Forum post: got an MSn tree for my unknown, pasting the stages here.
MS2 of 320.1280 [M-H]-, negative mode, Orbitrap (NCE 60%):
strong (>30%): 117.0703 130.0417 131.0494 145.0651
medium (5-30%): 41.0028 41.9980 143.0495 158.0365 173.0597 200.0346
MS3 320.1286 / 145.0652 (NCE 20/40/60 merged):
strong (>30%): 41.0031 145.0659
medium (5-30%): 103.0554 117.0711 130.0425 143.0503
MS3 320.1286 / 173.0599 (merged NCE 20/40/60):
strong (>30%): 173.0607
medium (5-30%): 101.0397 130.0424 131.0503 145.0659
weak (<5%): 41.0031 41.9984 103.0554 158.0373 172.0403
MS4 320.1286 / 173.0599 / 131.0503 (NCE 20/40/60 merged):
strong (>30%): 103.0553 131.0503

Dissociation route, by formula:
C20H18NO3-, minus C10H9NO2 gives C10H9O-
C20H18NO3-, minus C9H9NO gives C11H9O2-, minus C2H2O gives C9H7O-
{"formula": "C20H19NO3", "smiles": "CC(=O)C1=C(O)C(=O)N(C(C)c2ccccc2)C1c1ccccc1"}
